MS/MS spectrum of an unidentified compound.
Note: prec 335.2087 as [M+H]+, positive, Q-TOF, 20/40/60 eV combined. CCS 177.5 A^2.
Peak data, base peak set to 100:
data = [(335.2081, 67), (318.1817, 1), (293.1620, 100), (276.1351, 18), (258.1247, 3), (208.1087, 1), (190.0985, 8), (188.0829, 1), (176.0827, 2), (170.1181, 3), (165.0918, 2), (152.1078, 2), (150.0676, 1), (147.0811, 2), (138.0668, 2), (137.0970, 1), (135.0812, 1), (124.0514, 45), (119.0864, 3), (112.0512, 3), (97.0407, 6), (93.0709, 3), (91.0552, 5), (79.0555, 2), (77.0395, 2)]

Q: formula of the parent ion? C17H27N4O3+. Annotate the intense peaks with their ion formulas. 293.1620 C14H21N4O3+, 276.1351 C14H18N3O3+, 124.0514 C5H6N3O+. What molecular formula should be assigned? C17H26N4O3. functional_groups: amide, aniline nitrogen, piperidine. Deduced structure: C1COC(C2CCN(c3nccnc3OC(C)C)CC2)C1C(N)=O.
